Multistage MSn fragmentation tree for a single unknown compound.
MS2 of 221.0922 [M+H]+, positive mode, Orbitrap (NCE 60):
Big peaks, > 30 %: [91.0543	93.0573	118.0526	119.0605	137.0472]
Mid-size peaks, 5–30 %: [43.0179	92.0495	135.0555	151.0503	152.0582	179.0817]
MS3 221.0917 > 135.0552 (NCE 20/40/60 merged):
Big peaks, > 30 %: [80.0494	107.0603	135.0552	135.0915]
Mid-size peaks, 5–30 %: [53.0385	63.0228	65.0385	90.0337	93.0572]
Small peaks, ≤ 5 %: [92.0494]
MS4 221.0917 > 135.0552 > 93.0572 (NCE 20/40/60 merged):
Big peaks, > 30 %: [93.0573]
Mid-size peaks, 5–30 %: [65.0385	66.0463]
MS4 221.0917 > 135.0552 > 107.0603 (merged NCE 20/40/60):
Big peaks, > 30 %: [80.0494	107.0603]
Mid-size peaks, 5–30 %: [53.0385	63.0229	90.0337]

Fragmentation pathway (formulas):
C11H13N2O3+ -(C4H6O2)-> C7H7N2O+ -(CNO)-> C6H7N+
C11H13N2O3+ -(C4H6O2)-> C7H7N2O+ -(CO)-> C6H7N2+
1. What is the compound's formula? C11H12N2O3
2. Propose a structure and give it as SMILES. CC1CC(=O)Nc2cc(C(=O)O)ccc2N1
